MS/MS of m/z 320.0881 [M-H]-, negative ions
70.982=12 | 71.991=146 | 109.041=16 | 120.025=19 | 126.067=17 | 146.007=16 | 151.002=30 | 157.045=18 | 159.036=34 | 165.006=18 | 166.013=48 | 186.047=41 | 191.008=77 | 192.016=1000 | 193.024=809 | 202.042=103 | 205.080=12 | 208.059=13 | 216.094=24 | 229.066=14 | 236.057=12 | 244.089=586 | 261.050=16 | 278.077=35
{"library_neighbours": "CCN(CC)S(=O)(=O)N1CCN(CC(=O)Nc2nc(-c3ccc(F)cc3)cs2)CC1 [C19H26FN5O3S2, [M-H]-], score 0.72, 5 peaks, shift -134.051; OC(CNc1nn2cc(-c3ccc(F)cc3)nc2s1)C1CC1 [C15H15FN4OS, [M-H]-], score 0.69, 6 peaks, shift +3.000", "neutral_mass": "321.0947", "candidate_formulas": "C12H17F2N3O3S (-1.5 ppm), C15H16FN3O2S (+2.0 ppm), C7H12F5N7O2 (-5.9 ppm), C8H17F2N3O8 (-9.3 ppm); 61 CHNOPSFCl formulas within 10 ppm", "formula": "C15H16FN3O2S", "precursor_ion": "C15H15FN3O2S-", "fragments": "193.024 C9H6FN2S-, 192.016 C9H5FN2S-, 191.008 C9H4FN2S-", "groups": "amide; benzene ring; thiazole; aryl fluoride", "smiles": "Fc1ccc(-c2csc(NC(=O)C(C)(C)NC(C)=O)n2)cc1", "instrument": "Bruker timsTOF Pro 2", "collision_energy": "40 eV", "ccs": "179.3"}
